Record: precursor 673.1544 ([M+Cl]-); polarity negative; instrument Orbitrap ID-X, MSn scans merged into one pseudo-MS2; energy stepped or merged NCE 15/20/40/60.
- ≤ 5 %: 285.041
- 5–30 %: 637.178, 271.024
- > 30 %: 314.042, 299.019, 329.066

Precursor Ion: C29H34ClO16-
Formula: C29H34O16
Rdbe: 13
Name: Ombuoside
Smiles: COc1cc(O)c2c(=O)c(OC3OC(COC4OC(C)C(O)C(O)C4O)C(O)C(O)C3O)c(-c3ccc(OC)c(O)c3)oc2c1
Main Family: Cucurbitaceae
